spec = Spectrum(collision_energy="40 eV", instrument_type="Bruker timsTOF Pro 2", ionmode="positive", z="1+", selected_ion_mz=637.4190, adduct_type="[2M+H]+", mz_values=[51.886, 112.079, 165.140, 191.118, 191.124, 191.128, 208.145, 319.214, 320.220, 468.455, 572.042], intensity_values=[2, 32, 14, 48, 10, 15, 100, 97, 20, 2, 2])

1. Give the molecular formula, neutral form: C17H26N4O2
2. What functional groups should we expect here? amide; lactam; pyrazole
3. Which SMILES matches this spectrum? CCN1CC(NC(=O)c2cn(C)nc2C2CCCCC2)CC1=O
